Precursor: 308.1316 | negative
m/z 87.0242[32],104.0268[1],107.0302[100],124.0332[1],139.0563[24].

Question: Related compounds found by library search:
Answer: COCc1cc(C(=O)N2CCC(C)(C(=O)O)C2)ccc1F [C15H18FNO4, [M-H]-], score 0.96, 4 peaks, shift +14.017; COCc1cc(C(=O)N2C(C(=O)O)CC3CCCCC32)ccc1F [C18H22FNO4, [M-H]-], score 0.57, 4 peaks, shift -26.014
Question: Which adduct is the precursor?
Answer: [M-H]-
Question: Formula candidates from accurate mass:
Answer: C16H20FNO4 (+4.0 ppm), C14H22F3NOS (+4.7 ppm), C16H21ClFN3 (-6.2 ppm); 29 CHNOPSFCl formulas within 10 ppm
Question: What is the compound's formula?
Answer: C16H20FNO4
Question: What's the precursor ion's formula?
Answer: C16H19FNO4-
Question: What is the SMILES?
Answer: COCc1cc(C(=O)NC2CCC(C(=O)O)CC2)ccc1F
Question: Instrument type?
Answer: Bruker timsTOF Pro 2
Question: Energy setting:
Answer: 60 eV
Question: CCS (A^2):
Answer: 173.1
